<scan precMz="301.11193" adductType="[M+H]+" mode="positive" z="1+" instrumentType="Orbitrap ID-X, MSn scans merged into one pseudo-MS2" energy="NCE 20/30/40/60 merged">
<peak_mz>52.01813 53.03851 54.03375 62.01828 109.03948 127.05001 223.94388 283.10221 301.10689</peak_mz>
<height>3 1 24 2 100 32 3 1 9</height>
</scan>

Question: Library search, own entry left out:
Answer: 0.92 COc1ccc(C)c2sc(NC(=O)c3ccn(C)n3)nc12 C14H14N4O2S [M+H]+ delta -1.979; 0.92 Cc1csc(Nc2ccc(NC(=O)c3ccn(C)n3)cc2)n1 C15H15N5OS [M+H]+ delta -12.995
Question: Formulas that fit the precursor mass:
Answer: C16H22Cl2O (-0.4 ppm), C15H16N4OS (+0.6 ppm), C10H20O10 (-3.3 ppm); 20 CHNOPSFCl formulas within 5 ppm
Question: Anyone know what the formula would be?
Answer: C15H16N4OS
Question: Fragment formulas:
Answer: 109.03948 C5H5N2O+, 52.01813 C3H2N+
Question: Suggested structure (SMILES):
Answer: s1c2c(c(C#N)c1NC(=O)c1ccn(C)n1)CCC(C)C2
Question: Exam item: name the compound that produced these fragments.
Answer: N-(3-cyano-6-methyl-4,5,6,7-tetrahydro-1-benzothiophen-2-yl)-1-methyl-1H-pyrazole-3-carboxamide
